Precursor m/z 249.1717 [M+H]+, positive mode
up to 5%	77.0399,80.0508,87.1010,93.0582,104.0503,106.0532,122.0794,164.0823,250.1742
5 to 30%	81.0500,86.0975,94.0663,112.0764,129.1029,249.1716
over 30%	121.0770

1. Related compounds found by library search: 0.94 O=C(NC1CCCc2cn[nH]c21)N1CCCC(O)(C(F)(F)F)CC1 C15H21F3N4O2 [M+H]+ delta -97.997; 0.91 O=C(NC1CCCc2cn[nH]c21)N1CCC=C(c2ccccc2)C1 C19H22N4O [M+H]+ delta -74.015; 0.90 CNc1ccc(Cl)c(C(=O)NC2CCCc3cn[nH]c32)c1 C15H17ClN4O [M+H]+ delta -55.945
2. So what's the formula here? C13H20N4O
3. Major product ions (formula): 121.0770 C7H9N2+; 94.0663 C6H8N+; 86.0975 C5H12N+
4. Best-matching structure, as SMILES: CC1CCCN1C(=O)NC1CCc2cn[nH]c2C1
5. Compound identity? 2-methyl-N-(4,5,6,7-tetrahydro-1H-indazol-6-yl)pyrrolidine-1-carboxamide
6. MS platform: Bruker timsTOF Pro 2
7. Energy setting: 20/40/60 eV combined
8. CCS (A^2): 160.1
